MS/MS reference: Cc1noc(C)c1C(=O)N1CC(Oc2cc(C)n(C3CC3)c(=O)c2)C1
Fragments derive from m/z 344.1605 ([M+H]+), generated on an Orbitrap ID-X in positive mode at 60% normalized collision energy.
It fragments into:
43.0176 : 20% = C2H3O+; 56.0491 : 4% = C3H6N+; 57.0332 : 4% = C3H5O+; 81.0443 : 12% = C4H5N2+; 82.0283 : 100% = C4H4NO+; 83.0488 : 4%; 84.0439 : 6% = C4H6NO+; 107.0600 : 8% = C6H7N2+; 123.0550 : 4% = C6H7N2O+; 124.0389 : 91% = C6H6NO2+; 124.0752 : 7% = C7H10NO+; 126.0546 : 4% = C6H8NO2+; 137.0706 : 11% = C7H9N2O+; 149.0708 : 3% = C8H9N2O+; 166.0861 : 23% = C9H12NO2+; 179.0814 : 3% = C9H11N2O2+
